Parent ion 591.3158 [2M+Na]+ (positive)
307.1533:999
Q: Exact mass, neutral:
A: 284.1637
Q: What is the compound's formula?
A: C16H20N4O
Q: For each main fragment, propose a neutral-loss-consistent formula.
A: 307.1533 C16H20N4NaO+
Q: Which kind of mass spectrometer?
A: Bruker timsTOF Pro 2
Q: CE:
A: 20/40/60 eV combined
Q: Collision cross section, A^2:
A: 238.9
